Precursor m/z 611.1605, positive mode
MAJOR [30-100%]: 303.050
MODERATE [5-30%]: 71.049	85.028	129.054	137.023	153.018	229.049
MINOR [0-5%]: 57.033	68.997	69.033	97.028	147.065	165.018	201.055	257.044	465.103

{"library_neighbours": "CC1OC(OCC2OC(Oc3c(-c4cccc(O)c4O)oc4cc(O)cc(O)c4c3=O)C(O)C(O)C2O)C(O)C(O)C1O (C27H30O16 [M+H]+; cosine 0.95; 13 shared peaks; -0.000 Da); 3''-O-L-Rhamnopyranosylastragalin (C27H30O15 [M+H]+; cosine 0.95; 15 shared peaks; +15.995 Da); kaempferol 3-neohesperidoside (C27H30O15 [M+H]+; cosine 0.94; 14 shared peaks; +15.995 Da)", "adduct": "[M+H]+", "formula": "C27H30O16", "diagnostic_ions": "153.018 = flavonoid A-ring RDA ion (1,3A+)", "class": "Flavonoid glycosides", "np_class": "Shikimates and Phenylpropanoids > Flavonoids > Flavonols", "name": "RUTIN", "smiles": "CC1OC(OCC2OC(Oc3c(-c4ccc(O)c(O)c4)oc4cc(O)cc(O)c4c3=O)C(O)C(O)C2O)C(O)C(O)C1O", "reported_from": "Hypericum perforatum, Styphnolobium japonicum, Vitis vinifera and 667 more", "instrument": "Orbitrap ID-X, MSn scans merged into one pseudo-MS2", "collision_energy": "stepped or merged NCE 15/20/40/60"}
